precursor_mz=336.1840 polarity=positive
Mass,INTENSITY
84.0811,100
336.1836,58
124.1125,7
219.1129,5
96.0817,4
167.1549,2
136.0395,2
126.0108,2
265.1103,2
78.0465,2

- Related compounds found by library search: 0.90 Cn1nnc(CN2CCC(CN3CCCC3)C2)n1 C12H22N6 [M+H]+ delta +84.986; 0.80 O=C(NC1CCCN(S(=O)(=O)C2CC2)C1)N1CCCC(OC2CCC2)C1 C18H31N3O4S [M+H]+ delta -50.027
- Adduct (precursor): [M+H]+
- What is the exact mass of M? 335.1764
- Top-ranked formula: C18H26ClN3O
- What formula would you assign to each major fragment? 124.1125 C8H14N+, 96.0817 C6H10N+, 84.0811 C5H10N+
- What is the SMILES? O=C(CCN1CCC(CN2CCCC2)C1)Nc1ccc(Cl)cc1
- What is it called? N-(4-chlorophenyl)-3-{3-[(pyrrolidin-1-yl)methyl]pyrrolidin-1-yl}propanamide
- Instrument: Bruker timsTOF Pro 2
- Collision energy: 20/40/60 eV combined
- CCS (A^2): 177.3
